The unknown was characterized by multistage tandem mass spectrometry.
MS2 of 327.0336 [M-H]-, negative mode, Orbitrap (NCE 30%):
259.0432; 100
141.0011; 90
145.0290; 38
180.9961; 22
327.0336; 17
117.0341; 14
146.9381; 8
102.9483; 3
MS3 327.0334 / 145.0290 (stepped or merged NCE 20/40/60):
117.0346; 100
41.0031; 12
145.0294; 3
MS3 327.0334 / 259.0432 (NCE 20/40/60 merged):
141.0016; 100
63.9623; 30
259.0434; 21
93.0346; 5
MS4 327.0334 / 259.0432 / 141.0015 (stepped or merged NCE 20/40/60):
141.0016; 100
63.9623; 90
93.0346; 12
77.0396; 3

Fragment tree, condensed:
C17H11O5S-, minus C8H6O3S gives C9H5O2-
{"formula": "C17H12O5S", "class": "Phenylpropanoids and polyketides > Coumarins and derivatives", "smiles": "c1cccc(S(=O)(=O)CC(=O)c2cc3ccccc3oc2=O)c1"}
